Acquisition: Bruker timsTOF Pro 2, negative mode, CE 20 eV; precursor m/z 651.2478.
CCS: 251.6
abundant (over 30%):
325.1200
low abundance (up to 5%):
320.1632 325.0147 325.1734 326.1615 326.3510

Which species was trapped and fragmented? [2M-H]-. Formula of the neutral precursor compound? C18H18N2O4.
